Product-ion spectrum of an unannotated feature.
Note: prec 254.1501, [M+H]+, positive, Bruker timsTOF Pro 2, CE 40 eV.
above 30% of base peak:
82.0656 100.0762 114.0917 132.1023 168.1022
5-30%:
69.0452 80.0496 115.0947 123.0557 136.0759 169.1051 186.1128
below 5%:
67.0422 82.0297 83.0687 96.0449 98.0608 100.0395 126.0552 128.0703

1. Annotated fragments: 168.1022 C9H14NO2+; 132.1023 C6H14NO2+; 114.0917 C6H12NO+; 100.0762 C5H10NO+; 82.0656 C5H8N+
2. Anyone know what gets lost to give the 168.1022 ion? C3H6N2O
3. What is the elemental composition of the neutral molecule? C12H19N3O3
4. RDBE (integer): 5
5. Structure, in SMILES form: n1(CCC(=O)N2CC(OC)CC2CO)cccn1
